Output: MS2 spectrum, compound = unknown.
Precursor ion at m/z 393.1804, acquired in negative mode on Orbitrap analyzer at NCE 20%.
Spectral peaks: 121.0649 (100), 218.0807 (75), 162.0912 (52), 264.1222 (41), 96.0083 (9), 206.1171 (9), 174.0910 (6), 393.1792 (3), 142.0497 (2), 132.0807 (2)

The [M-H]- assignment implies a neutral mass of 393.1804 + 1.0073 = 394.1877 Da.
The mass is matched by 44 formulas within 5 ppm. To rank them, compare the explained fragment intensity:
C23H26N2O4 -4.0 ppm, 100%
C21H28F2N2OS -3.5 ppm, 94%
C16H23FN8O3 -0.1 ppm, 86%
C17H27N6O3P -1.4 ppm, 86%
Since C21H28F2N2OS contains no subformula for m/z 206.1171, and C23H26N2O4 yields C12H16NO2-, the latter is preferred.
Since C23H26N2O4 explains more fragment intensity than any rival, it was chosen (-4.0 ppm, RDBE 12).
Working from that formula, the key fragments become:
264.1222 C14H18NO4-, loss of C9H7N
218.0807 C12H12NO3-, loss of C11H13NO
206.1171 C12H16NO2-, loss of C11H9NO2
174.0910 C11H12NO-, loss of C12H13NO3
162.0912 C10H12NO-, loss of C13H13NO3
121.0649 C8H9O-, loss of C15H16N2O3
Assigned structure CCOC(=O)C(Cc1c[nH]c2ccccc12)NC(=O)COc1ccc(CC)cc1; molecular formula C23H26N2O4.
